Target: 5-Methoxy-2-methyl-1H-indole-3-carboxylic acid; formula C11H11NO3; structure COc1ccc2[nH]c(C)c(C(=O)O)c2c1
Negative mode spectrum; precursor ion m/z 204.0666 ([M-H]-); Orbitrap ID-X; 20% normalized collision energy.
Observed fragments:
[145.053, 1.00]
[160.076, 0.74]
[189.042, 0.12]
[204.066, 0.19]
